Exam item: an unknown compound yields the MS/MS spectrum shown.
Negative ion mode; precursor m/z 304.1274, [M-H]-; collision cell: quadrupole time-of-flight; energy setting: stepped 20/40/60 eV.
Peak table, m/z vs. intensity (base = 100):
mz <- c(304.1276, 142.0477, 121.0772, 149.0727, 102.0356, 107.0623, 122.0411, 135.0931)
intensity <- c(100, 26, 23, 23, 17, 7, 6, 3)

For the [M-H]- case the neutral comes to 304.1274 + 1.0073 = 305.1347 Da.
formula_candidates=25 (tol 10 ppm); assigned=C16H17F2N3O; error=+2.3 ppm; rdbe=9
My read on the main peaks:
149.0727 C8H9N2O-, loss of C8H7F2N
142.0477 C7H6F2N-, loss of C9H10N2O
135.0931 C8H11N2-, loss of C8H5F2NO
122.0411 C7H5FN-, loss of C9H11FN2O
121.0772 C7H9N2-, loss of C9H7F2NO
These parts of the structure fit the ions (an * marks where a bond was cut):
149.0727 *C(=O)C1CCc2cnc(*)n2C1
142.0477 *Nc1cccc(C(F)F)c1
135.0931 *C1CCc2cnc(C)n2C1
Verdict: Cc1ncc2n1CC(C(=O)Nc1cccc(C(F)F)c1)CC2 (formula C16H17F2N3O).
